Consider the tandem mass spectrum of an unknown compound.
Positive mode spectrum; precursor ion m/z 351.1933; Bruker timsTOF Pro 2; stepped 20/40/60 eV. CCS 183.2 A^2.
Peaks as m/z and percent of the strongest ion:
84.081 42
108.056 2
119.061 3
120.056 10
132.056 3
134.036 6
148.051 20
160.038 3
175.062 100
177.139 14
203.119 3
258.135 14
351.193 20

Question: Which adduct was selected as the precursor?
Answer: [M+H]+
Question: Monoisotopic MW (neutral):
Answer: 350.1855
Question: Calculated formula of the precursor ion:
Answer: C19H23N6O+
Question: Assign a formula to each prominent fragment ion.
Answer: 175.062 C8H7N4O+; 148.051 C7H6N3O+; 84.081 C5H10N+
Question: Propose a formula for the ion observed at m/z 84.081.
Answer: C5H10N+
Question: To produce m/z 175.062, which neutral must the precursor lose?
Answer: C11H16N2
Question: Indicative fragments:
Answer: 84.081 = tetrahydropyridinium (piperidine type)
Question: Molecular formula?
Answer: C19H22N6O
Question: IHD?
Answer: 12
Question: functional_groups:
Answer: amide; aniline nitrogen; benzene ring; piperidine; pyrazole
Question: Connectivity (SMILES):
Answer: Cn1cc(-c2n[nH]cc2C(=O)N2CCCC(Nc3ccccc3)C2)cn1
